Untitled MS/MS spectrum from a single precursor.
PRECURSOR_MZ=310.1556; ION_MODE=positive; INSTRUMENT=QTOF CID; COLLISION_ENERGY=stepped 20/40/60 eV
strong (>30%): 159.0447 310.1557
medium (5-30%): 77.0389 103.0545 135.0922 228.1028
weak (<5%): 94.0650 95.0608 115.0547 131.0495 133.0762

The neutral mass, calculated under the [M+H]+ assumption, is 310.1556 - 1.0073 = 309.1483 Da.
Considering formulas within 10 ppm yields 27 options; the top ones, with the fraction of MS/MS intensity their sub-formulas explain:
C15H20FN3O3 -1.8 ppm, 92%
C18H19N3O2 +1.9 ppm, 99%
C8H17F2N9O2 +3.2 ppm, 88%
C16H24NO3P -3.4 ppm, 85%
C15H23N3O2S -9.0 ppm, 92%
Result: C18H19N3O2 explains the most MS/MS signal at +1.9 ppm, RDBE 11.
My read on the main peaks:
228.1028 C14H14NO2+, loss of C4H6N2
159.0447 C10H7O2+, loss of C8H13N3
135.0922 C8H11N2+, loss of C10H9NO2
103.0545 C8H7+, loss of C10H13N3O2
77.0389 C6H5+, loss of C12H15N3O2; phenyl
What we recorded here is 1-methyl-4-[1-(3-methyl-1-benzofuran-2-carbonyl)pyrrolidin-2-yl]-1H-pyrazole, with formula C18H19N3O2 and SMILES Cc1c(C(=O)N2CCCC2c2cnn(C)c2)oc2ccccc12.
